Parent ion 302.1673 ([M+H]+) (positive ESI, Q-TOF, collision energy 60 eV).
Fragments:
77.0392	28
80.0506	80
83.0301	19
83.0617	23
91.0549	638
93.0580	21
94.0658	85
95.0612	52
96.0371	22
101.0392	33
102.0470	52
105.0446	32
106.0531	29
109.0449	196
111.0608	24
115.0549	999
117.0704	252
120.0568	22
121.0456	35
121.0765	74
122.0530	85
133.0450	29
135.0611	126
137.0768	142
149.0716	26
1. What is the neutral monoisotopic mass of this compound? 301.1590
2. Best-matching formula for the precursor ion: C17H21FN3O+
3. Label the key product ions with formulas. 137.0768 C9H10F+; 135.0611 C9H8F+; 122.0530 C8H7F+; 117.0704 C9H9+; 109.0449 C7H6F+
4. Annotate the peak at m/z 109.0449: C7H6F+
5. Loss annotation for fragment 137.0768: C8H11N3O
6. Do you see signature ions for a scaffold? 109.0449 = fluorobenzyl
7. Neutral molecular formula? C17H20FN3O
8. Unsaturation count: 9
9. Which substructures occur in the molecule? amide; benzene ring; pyrazole; aryl fluoride
10. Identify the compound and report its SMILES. Cc1ccc(C(C)NC(=O)c2cn(C)nc2C2CC2)cc1F
